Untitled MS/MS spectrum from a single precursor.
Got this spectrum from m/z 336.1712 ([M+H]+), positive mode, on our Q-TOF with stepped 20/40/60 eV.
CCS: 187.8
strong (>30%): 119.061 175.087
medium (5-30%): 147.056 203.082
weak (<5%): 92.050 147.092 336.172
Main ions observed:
203.082 C11H11N2O2+, 175.087 C10H11N2O+, 147.056 C8H7N2O+, 119.061 C7H7N2+
Neutral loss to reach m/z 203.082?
C9H11N
Provide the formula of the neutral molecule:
C20H21N3O2
Degree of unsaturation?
12
Resolved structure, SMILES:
CCn1c(=O)n(CC(=O)Nc2ccc3c(c2)CCC3)c2ccccc21
